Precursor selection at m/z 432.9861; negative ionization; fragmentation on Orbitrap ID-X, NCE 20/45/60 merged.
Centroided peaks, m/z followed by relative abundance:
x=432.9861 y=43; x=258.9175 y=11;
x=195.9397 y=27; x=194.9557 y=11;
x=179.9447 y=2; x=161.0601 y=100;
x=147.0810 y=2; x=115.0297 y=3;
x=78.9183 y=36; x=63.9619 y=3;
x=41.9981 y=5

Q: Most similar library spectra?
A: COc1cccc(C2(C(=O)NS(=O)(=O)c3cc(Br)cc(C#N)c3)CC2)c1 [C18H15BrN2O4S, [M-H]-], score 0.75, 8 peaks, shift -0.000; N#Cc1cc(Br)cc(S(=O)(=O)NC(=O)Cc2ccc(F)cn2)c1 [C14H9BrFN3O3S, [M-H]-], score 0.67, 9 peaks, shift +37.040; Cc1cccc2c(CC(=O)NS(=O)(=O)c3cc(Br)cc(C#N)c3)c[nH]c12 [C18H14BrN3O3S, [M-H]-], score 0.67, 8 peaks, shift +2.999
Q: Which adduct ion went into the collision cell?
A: [M-H]-
Q: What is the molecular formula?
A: C18H15BrN2O4S
Q: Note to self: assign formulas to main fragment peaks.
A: 258.9175 C7H4BrN2O2S-; 161.0601 C10H9O2-; 78.9183 Br-; 41.9981 CNO-
Q: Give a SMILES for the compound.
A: Cc1cc2c(cc1C)C(C(=O)NS(=O)(=O)c1cc(Br)cc(C#N)c1)CO2
